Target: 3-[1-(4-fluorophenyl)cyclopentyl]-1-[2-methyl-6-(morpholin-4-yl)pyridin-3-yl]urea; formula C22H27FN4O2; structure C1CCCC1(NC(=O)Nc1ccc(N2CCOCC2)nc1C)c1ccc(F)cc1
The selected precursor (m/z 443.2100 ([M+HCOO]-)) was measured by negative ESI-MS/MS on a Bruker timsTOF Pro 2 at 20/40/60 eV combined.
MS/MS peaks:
m/z интенсивность отнесение
134.072 6 C7H8N3-
146.073 8 C8H8N3-
147.081 11
162.104 3 C9H12N3-
192.115 100 C10H14N3O-
397.205 70 C22H26FN4O2-
